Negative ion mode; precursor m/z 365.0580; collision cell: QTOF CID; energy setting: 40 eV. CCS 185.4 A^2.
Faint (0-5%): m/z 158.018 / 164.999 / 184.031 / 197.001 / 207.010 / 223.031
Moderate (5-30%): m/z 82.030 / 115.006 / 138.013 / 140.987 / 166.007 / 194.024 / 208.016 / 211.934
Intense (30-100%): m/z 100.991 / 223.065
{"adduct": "[M-H]-", "formula": "C16H16Cl2N4O2", "groups": "amide, lactam, benzene ring, piperazine, pyrazole, aryl chloride", "smiles": "O=C(Cn1cc(Cl)cn1)N1CCN(Cc2ccc(Cl)cc2)C(=O)C1", "name": "4-[2-(4-chloro-1H-pyrazol-1-yl)acetyl]-1-[(4-chlorophenyl)methyl]piperazin-2-one"}
